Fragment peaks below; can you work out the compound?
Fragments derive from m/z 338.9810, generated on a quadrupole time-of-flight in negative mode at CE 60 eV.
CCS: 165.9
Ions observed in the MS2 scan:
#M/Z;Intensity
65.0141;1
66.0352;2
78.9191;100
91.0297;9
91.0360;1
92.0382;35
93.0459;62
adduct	[M-H]-
formula	C13H13BrN2O2S
smiles	Cc1cc(S(=O)(=O)Nc2ccncc2)c(C)cc1Br
